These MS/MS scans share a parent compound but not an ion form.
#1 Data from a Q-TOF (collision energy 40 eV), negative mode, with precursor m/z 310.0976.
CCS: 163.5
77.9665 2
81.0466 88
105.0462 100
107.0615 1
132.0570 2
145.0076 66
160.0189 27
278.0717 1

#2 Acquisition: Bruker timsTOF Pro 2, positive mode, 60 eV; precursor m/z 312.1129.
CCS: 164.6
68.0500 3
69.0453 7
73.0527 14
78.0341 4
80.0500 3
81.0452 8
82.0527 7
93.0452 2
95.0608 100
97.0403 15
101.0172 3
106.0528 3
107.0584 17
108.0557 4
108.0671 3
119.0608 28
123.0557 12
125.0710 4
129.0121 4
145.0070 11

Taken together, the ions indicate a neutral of 311.1049 from 310.0976 as [M-H]-; 311.1056 from 312.1129 as [M+H]+.
Neutral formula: C12H17N5O3S
Which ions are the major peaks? from the [M-H]- precursor, 160.0189 C4H6N3O2S-, 145.0076 C4H5N2O2S-, 105.0462 C6H5N2-, 81.0466 C4H5N2-
Identify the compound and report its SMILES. COC1CC(c2ncc[nH]2)N(S(=O)(=O)c2ccnn2C)C1
